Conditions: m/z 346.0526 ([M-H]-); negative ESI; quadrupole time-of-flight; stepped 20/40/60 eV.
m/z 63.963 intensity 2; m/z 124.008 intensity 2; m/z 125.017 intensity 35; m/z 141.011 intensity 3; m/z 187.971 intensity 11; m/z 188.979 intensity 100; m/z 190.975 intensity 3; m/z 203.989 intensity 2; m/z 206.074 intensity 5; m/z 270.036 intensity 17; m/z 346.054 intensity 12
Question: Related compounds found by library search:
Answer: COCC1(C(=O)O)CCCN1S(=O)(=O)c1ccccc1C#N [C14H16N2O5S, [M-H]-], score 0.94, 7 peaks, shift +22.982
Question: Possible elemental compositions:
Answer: C14H18ClNO5S (+1.3 ppm), C11H20F2NO3PS2 (+2.4 ppm), C14H15ClFNO6 (+7.7 ppm); 103 CHNOPSFCl formulas within 10 ppm
Question: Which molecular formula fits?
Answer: C14H18ClNO5S
Question: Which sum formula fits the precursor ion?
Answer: C14H17ClNO5S-
Question: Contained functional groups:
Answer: carboxylic acid, methoxy, sulfonamide, benzene ring, pyrrolidine, aryl chloride
Question: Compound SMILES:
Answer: COCC1(C(=O)O)CCCN1S(=O)(=O)c1ccc(Cl)c(C)c1
Question: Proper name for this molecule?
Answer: 1-(4-chloro-3-methylbenzenesulfonyl)-2-(methoxymethyl)pyrrolidine-2-carboxylic acid
